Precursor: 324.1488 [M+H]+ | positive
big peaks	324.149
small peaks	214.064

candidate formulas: C14H21N5O2S (-0.2 ppm), C14H18F5N3 (-1.7 ppm), C11H19F2N5O4 (+3.1 ppm); 16 CHNOPSFCl formulas within 5 ppm
formula: C14H21N5O2S
smiles: Cc1cnn(CC2CN(S(=O)(=O)c3c(C)nn(C)c3C)C2)c1
instrument: Orbitrap ID-X
collision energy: 20% (normalized)
